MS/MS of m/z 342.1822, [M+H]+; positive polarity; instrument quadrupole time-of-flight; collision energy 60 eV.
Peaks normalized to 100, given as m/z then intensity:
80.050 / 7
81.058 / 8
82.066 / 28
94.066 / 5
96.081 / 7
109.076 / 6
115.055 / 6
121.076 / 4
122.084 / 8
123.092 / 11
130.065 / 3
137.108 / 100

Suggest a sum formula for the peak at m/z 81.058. C5H7N+. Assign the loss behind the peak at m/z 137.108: C11H11NO3. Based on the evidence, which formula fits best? C19H23N3O3. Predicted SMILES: Cc1nn(C)c(C)c1C(C)C(=O)N1CCc2c(cccc2C(=O)O)C1.
